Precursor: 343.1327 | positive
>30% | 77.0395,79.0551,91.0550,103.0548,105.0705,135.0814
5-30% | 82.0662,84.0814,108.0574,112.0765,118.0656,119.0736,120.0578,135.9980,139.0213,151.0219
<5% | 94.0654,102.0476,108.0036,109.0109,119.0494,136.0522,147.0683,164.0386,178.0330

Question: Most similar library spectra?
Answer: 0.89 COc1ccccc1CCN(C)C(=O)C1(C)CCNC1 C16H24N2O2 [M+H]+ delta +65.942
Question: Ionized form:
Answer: [M+H]+
Question: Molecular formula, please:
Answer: C15H22N2O5S
Question: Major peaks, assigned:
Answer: 135.0814 C9H11O+; 105.0705 C8H9+; 103.0548 C8H7+; 79.0551 C6H7+; 77.0395 C6H5+
Question: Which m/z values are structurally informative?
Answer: 91.0550 = benzyl/tropylium; 84.0814 = tetrahydropyridinium (piperidine type); 77.0395 = phenyl
Question: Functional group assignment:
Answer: carboxylic acid; methoxy; sulfonamide; benzene ring; piperidine
Question: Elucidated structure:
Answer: COc1cccc(CCNS(=O)(=O)N2CCC(C(=O)O)CC2)c1
Question: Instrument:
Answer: Bruker timsTOF Pro 2
Question: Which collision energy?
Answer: 60 eV
Question: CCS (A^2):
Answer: 168.2
